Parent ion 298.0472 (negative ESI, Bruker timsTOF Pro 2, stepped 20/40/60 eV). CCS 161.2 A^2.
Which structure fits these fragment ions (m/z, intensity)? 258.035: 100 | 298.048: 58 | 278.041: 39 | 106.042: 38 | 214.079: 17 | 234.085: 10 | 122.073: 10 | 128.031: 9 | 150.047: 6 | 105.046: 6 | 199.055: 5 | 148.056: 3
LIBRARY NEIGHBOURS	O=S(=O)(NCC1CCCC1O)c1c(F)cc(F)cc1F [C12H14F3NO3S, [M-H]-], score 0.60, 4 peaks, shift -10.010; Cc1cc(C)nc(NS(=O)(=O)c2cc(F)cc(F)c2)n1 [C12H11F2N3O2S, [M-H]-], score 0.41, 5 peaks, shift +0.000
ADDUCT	[M-H]-
FORMULA	C12H11F2N3O2S
SMILES	Cc1cc(C)nc(NS(=O)(=O)c2cccc(F)c2F)n1
